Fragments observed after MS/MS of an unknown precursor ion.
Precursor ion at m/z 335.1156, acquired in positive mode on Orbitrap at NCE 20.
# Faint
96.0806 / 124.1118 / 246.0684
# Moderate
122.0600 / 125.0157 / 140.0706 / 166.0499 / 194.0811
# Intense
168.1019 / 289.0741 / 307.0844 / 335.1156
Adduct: [M+H]+
Formula: C17H19ClN2O3
Smiles: c1(C)c(C(=O)OCC)[nH]c(C)c1C(=O)NCc1cccc(Cl)c1
